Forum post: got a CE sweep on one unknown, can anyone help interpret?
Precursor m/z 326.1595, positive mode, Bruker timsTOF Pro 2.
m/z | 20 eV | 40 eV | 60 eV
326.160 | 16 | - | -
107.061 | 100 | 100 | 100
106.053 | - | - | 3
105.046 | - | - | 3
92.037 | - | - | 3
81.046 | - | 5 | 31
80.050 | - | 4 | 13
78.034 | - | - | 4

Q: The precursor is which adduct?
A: [M+H]+
Q: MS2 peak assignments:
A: 107.061 C6H7N2+, 81.046 C4H5N2+, 80.050 C5H6N+
Q: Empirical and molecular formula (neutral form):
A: C15H18F3N5
Q: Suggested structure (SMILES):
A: C=Cn1cc(CN2CCCC(n3ccc(C(F)(F)F)n3)C2)cn1
Q: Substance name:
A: 1-[(1-ethenyl-1H-pyrazol-4-yl)methyl]-3-[3-(trifluoromethyl)-1H-pyrazol-1-yl]piperidine
